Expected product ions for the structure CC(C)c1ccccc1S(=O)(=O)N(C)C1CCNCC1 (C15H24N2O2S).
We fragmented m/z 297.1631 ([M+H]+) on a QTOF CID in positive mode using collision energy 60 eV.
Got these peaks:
dominant: 84.081 [C5H10N+]
intermediate: 67.054 [C5H7+], 68.050 [C4H6N+], 82.066 [C5H8N+], 91.054 [C7H7+], 147.026 [C9H7S+]
minor: 69.058 [C4H7N+]
CCS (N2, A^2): 168.5
